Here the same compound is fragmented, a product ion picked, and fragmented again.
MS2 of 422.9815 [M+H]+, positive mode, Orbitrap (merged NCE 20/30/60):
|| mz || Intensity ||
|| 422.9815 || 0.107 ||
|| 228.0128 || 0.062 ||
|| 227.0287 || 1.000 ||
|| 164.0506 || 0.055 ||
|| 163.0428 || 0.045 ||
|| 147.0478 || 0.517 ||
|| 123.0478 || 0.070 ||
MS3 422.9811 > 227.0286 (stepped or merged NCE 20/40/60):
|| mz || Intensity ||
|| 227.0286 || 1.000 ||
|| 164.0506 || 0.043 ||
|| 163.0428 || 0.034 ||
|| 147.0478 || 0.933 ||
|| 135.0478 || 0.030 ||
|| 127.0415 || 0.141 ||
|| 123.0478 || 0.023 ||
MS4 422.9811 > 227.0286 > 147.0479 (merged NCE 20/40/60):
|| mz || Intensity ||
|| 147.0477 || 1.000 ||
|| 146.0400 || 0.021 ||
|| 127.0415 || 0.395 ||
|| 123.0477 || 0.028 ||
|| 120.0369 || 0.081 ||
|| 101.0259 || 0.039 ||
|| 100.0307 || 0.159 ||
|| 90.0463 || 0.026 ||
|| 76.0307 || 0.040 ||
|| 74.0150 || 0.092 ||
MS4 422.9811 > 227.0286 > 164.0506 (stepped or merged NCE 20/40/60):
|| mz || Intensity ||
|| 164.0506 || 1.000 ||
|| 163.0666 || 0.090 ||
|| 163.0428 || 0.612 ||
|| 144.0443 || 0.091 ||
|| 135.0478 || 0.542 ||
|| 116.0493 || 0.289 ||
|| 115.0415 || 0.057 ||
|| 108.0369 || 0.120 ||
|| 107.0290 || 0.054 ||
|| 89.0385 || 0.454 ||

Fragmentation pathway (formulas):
C17H13BrFN2O3S+ -(C8H5BrO)-> C9H8FN2O2S+ -(H2NO2S)-> C9H6FN+
FORMULA	C17H12BrFN2O3S
SMILES	O=C(Cc1ccc(Br)cc1)NS(=O)(=O)c1ccc(F)c2ncccc12
